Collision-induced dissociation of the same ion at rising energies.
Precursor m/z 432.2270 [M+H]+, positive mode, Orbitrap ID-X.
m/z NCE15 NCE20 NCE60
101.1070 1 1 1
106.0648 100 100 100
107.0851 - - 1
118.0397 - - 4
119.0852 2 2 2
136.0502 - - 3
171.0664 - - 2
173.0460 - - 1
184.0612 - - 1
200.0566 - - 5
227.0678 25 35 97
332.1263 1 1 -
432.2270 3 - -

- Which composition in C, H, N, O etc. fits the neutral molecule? C22H25N9O
- Which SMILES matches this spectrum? c1cc(CN2CCN(C)CC2)ccc1NC(=O)c1[nH]ncc1Nc1ncnc2[nH]ccc12
